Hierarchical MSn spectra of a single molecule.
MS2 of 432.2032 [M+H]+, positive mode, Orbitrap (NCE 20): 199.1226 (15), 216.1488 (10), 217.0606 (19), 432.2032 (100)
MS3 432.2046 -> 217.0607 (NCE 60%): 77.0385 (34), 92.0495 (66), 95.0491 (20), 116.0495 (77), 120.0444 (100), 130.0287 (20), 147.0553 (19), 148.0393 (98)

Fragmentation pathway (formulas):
C24H26N5O3+ -(C13H17N3)-> C11H9N2O3+
Question: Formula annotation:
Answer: C24H25N5O3
Question: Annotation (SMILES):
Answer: N#Cc1ccc(CN2CCC(NC(=O)CC3NC(=O)c4ccccc4NC3=O)CC2)cc1
